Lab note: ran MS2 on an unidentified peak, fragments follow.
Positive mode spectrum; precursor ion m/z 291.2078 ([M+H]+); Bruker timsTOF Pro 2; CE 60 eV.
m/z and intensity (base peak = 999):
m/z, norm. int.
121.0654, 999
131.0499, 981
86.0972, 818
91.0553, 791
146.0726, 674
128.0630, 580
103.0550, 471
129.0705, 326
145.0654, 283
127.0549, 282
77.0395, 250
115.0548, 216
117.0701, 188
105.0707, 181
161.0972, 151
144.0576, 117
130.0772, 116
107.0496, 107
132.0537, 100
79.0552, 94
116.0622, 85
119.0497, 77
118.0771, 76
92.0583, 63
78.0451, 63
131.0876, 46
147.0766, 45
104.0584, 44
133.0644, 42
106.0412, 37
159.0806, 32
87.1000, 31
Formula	C17H26N2O2
Smiles	N(C(=O)CN(C)C(C)C)C1CC(c2cccc(OC)c2)C1
Name	2-[methyl(propan-2-yl)amino]-N-[(1r,3r)-3-(3-methoxyphenyl)cyclobutyl]acetamide
